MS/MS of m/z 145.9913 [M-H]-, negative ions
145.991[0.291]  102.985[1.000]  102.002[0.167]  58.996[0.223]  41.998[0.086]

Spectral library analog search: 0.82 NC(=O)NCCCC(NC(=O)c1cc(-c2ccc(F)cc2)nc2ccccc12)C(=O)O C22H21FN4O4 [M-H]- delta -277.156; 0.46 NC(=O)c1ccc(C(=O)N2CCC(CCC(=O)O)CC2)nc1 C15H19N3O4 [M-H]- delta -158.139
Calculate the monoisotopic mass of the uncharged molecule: 146.9990
Candidate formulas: C4H5NO3S (-3.0 ppm)
Write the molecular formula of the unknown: C4H5NO3S
Product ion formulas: 102.985 C3H3O2S-; 102.002 C3H4NOS-; 58.996 C2H3S-; 41.998 CNO-
Substructure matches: carboxylic acid; thioether
Elucidated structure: O=C1NC(C(=O)O)CS1
Library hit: Procysteine
Instrument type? Orbitrap ID-X
Collision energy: merged NCE 20/30/60
